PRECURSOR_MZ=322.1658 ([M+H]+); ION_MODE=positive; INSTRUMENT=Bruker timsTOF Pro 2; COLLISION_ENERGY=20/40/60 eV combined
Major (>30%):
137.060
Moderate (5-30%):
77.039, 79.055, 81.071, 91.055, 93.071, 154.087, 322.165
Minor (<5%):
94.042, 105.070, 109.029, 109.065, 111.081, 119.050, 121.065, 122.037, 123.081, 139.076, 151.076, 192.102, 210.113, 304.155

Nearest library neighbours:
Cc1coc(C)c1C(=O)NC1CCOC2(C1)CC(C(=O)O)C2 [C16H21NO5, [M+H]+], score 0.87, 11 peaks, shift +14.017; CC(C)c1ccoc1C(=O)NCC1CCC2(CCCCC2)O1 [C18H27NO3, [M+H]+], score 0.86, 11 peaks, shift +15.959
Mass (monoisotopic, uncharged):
321.1576
Possible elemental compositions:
C10H23N7O3S (+0.7 ppm), C17H23NO5 (+2.8 ppm), C15H20FN5O2 (-4.9 ppm), C7H22ClF2N9O (-5.8 ppm), C17H24ClN3O (-7.1 ppm); 24 CHNOPSFCl formulas within 10 ppm
Which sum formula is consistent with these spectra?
C17H23NO5
Product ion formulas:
154.087 C8H12NO2+, 137.060 C8H9O2+, 93.071 C7H9+, 91.055 C7H7+, 77.039 C6H5+
Annotated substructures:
carboxylic acid, amide, furan
Annotated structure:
c1(C(=O)NC2CCOC3(C2)CC(C(=O)O)C3)ccoc1C(C)C
